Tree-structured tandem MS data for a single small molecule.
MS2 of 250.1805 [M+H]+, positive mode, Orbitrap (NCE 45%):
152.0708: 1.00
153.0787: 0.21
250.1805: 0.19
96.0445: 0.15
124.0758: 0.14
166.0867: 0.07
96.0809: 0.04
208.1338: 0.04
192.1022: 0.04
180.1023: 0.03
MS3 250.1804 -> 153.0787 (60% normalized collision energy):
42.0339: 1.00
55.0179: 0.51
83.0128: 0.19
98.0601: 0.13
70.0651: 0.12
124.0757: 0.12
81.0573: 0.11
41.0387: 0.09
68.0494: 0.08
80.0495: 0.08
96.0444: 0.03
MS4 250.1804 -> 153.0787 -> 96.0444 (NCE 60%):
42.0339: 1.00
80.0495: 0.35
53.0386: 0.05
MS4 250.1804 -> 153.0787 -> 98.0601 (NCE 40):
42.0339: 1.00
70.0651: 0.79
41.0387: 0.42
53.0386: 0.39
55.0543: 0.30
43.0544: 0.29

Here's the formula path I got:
C15H24NO2+ -(C7H13)-> C8H11NO2+ -(C3H5O)-> C5H6NO+
C15H24NO2+ -(C7H13)-> C8H11NO2+ -(C3H3O)-> C5H8NO+
- What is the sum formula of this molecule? C15H23NO2
- Proposed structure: CCCCc1c(CC=C(C)C)[nH]c(O)c(C)c1=O
